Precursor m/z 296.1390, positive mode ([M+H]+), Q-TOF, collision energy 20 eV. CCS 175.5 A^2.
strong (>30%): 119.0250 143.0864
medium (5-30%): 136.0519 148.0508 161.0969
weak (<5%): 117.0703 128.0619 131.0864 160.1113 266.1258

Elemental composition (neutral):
C17H17N3O2
Proposed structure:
N#Cc1cc(C(=O)NCC2CCOC2c2ccccc2)c[nH]1
